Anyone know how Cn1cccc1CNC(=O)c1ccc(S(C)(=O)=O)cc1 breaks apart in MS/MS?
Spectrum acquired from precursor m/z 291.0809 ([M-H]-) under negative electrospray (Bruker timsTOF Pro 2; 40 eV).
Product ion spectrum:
63.9622 [3] [O2S-]
76.0316 [6] [C6H4-]
78.9859 [38] [CH3O2S-]
92.0267 [2]
139.9938 [97] [C6H4O2S-]
155.0176 [100] [C7H7O2S-]
CCS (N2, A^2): 172.4
